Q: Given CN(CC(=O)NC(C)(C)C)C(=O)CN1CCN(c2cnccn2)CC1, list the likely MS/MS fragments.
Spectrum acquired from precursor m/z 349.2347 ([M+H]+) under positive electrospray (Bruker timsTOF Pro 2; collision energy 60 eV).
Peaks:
big peaks: 122.071 [C6H8N3+],148.087 [C8H10N3+]
mid-size peaks: 79.029 [C4H3N2+],82.065 [C5H8N+],98.084 [C5H10N2+],120.056 [C6H6N3+],147.067 [C7H7N4+],162.090
Collision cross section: 191.9
